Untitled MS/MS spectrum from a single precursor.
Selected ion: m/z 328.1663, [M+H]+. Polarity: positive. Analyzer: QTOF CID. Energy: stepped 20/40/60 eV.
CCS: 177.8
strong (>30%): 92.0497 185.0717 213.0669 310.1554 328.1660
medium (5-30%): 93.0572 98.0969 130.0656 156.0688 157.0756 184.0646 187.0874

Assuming [M+H]+, what neutral mass results? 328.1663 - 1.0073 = 327.1590 Da.
Neutral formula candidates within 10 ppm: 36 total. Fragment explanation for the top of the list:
C10H23ClFN7O2 +1.4 ppm, 66%
C18H21N3O3 +2.2 ppm, 92%
C10H25N5O5S +4.2 ppm, 73%
C11H18FN9O2 +7.0 ppm, 70%
Fragment-based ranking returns C18H21N3O3; error = +2.2 ppm, RDBE = 10.
Taking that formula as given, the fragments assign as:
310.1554 C18H20N3O2+, loss of water (H2O)
213.0669 C12H9N2O2+, loss of C6H13NO
187.0874 C11H11N2O+, loss of C7H11NO2
185.0717 C11H9N2O+, loss of C7H13NO2
92.0497 C6H6N+, loss of C12H16N2O3
Output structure C1CCCC(O)C1NC(=O)c1ncccc1OCc1ccncc1, formula C18H21N3O3.
